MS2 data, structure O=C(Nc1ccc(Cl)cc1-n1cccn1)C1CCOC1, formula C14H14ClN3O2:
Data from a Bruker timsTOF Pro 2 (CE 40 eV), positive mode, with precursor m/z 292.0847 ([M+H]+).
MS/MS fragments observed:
1) [131.061,13%]
2) [132.069,26%]
3) [158.072,16%]
4) [159.080,39%]
5) [192.033,68%]
6) [194.049,100%]
7) [206.049,25%]
8) [220.028,19%]
Collision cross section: 170.0
